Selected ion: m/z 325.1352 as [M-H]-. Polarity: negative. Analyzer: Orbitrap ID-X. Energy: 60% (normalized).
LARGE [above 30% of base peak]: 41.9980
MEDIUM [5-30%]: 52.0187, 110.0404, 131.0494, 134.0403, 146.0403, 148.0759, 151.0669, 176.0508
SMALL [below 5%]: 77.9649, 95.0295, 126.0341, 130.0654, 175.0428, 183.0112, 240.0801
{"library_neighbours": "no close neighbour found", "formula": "C19H19FN2O2", "fragments": "148.0759 C9H10NO-, 146.0403 C9H5FN-, 41.9980 CNO-", "diagnostic_ions": "41.9980 = cyanate", "groups": "amide; lactam; benzene ring; aryl fluoride", "name": "N-[1-(4-fluorophenyl)-5-oxopyrrolidin-3-yl]-3-phenylpropanamide", "smiles": "O=C(CCc1ccccc1)NC1CC(=O)N(c2ccc(F)cc2)C1"}
